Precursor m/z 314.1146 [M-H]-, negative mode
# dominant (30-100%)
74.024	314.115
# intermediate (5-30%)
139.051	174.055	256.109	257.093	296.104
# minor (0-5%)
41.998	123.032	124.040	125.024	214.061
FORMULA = C16H17N3O4
FRAGMENTS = 296.104 C16H14N3O3-; 257.093 C14H13N2O3-; 256.109 C14H14N3O2-; 174.055 C10H8NO2-; 74.024 C2H4NO2-; 41.998 CNO-
SMILES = CC(=NNC(=O)c1ccoc1C)c1ccccc1OCC(N)=O
INSTRUMENT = Orbitrap ID-X
COLLISION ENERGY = NCE 20
